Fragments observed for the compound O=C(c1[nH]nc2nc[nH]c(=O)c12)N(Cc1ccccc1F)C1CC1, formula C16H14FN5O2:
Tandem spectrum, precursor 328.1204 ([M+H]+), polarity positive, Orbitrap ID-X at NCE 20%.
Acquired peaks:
109.045 100
149.076 32
166.103 7
180.052 9
192.052 3
202.072 6
218.067 5
310.110 7
328.120 34
